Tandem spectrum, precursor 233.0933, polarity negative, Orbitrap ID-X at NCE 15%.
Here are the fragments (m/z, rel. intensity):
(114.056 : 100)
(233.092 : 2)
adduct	[M-H]-
formula	C12H14N2O3
smiles	O=C(O)C1CCCN1C(=O)Nc1ccccc1
name	1-(Phenylcarbamoyl)proline
